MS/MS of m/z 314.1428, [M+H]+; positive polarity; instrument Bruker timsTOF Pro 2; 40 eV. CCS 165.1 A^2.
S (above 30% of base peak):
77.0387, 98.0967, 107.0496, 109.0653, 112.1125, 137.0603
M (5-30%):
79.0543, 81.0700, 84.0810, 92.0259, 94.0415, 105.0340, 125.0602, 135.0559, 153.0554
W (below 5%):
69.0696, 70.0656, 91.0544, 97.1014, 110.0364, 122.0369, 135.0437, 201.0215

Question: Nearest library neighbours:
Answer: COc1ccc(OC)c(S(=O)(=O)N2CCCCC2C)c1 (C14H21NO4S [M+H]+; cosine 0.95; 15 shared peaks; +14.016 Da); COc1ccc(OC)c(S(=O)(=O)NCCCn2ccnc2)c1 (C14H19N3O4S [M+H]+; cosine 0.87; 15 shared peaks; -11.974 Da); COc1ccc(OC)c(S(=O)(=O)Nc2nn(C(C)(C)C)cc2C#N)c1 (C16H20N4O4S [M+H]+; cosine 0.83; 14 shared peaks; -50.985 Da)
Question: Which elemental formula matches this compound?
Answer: C15H23NO4S
Question: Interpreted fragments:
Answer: 112.1125 C7H14N+; 109.0653 C7H9O+; 107.0496 C7H7O+; 98.0967 C6H12N+; 77.0387 C6H5+
Question: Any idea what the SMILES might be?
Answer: COc1ccc(OC)c(S(=O)(=O)N2C(C)CCCC2C)c1
Question: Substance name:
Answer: 1-(2,5-dimethoxybenzenesulfonyl)-2,6-dimethylpiperidine
